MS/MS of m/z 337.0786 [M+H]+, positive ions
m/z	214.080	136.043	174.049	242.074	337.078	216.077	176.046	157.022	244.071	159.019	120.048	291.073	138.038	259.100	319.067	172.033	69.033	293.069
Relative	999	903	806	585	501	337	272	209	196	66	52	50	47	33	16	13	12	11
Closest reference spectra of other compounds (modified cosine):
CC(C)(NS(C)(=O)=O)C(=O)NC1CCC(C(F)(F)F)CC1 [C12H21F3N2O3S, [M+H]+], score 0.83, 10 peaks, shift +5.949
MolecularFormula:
C13H18ClFN2O3S
Rings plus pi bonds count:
5
What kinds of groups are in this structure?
amide; sulfonamide; benzene ring; aryl fluoride; aryl chloride
Connectivity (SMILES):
CC(C)(NS(C)(=O)=O)C(=O)NCCc1ccc(F)cc1Cl
Instrument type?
Bruker timsTOF Pro 2
CE:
20 eV
Collision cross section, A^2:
168.0
